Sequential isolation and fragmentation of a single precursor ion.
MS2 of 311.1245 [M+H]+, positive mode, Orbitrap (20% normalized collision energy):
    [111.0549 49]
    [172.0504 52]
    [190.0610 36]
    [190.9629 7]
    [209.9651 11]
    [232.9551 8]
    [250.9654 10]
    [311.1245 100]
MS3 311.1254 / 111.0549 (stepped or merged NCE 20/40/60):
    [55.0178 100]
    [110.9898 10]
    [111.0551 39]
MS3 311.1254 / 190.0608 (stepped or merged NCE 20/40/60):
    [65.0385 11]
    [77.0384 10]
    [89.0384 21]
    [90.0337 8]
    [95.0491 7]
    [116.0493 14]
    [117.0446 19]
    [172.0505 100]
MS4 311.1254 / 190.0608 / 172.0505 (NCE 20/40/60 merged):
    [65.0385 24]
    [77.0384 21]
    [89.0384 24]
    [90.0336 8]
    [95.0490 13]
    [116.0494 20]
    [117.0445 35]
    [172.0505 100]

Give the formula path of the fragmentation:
C15H15N6O2+, minus C10H8N4O gives C5H7N2O+
Which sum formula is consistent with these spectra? C15H14N6O2
Resolved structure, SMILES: Cc1noc(C2CN(C(=O)c3cnn(-c4ccccc4)n3)C2)n1
